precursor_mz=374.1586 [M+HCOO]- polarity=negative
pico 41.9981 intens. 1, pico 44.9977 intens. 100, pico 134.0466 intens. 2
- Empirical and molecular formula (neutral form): C15H19N7O2
- Annotated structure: O=C1CN(C(=O)C2CCN(c3ccc4nncn4n3)CC2)CCN1
- Instrument: Orbitrap ID-X
- Collision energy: 60% (normalized)
